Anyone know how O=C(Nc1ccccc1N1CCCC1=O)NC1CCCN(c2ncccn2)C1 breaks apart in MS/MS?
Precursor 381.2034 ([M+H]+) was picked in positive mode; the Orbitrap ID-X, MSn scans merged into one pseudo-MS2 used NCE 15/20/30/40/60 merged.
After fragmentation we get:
{"mzs": [97.0396,108.0556,131.0604,134.0713,159.0916,162.1025,177.1022,205.1084],
 "intensities": [32,13,12,84,100,95,35,29]}
